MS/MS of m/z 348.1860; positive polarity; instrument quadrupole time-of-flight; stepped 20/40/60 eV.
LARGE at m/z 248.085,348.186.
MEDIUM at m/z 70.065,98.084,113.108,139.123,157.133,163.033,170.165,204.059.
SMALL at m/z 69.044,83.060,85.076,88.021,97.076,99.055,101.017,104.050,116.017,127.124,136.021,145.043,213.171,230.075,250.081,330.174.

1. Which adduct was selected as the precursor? [M+H]+
2. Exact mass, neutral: 347.1780
3. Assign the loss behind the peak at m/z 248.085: C5H12N2
4. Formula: C17H25N5OS
5. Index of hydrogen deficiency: 8
6. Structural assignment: CN1CCN(CC(O)CN(C)c2nc(-c3ccccc3)ns2)CC1
